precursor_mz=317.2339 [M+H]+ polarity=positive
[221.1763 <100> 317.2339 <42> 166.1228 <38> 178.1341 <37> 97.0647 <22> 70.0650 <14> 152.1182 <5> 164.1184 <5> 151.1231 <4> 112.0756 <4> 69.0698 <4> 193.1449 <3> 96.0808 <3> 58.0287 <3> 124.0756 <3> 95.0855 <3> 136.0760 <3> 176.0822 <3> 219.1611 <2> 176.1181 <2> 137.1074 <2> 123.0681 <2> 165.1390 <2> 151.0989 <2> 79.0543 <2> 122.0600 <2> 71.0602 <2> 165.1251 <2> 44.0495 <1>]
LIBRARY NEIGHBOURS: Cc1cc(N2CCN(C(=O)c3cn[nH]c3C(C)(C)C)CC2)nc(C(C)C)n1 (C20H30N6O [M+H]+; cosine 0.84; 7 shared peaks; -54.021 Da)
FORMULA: C18H28N4O
SMILES: Cc1cc(N2CCN(C(=O)C3CC3(C)C)CC2)nc(C(C)C)n1
INSTRUMENT: Orbitrap ID-X
COLLISION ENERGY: NCE 45
